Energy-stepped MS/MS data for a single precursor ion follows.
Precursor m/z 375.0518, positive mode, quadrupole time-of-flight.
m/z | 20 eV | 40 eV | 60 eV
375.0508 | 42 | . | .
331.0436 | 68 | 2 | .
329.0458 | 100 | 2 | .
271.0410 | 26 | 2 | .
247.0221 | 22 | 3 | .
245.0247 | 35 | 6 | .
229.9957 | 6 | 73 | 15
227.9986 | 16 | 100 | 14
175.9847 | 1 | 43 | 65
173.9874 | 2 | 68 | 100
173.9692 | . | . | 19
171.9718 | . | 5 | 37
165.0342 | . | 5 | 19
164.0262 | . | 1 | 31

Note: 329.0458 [C14H15Cl2N2O3+] is the top peak at low CE, replaced by 173.9874 [C7H6Cl2N+] once the energy is high.
Precursor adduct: [M+H]+
Suggest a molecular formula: C15H16Cl2N2O5
Give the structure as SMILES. COC(C)(C(=O)O)C(=O)NC1CCN(c2ccc(Cl)c(Cl)c2)C1=O
Identified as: 2-{[1-(3,4-dichlorophenyl)-2-oxopyrrolidin-3-yl]carbamoyl}-2-methoxy-2-methylacetic acid
